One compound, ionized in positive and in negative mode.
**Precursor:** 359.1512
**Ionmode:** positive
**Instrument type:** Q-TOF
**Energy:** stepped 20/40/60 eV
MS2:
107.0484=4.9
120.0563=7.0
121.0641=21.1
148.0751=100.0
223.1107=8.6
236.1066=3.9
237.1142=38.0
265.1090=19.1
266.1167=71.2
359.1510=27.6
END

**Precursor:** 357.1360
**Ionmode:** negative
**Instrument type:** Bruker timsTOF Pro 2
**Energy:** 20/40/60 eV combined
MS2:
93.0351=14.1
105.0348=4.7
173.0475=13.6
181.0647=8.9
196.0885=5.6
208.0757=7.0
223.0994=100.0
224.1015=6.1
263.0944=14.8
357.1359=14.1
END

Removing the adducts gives 358.1439 from 359.1512 as [M+H]+; 358.1433 from 357.1360 as [M-H]-.
formula	C21H18N4O2
fragments	from the [M-H]- precursor, 263.0944 C15H11N4O-, 223.0994 C13H11N4-, 181.0647 C13H9O-, 173.0475 C8H5N4O-, 93.0351 C6H5O-
smiles	Cc1n[nH]c2ncc(NC(=O)C(Oc3ccccc3)c3ccccc3)cc12
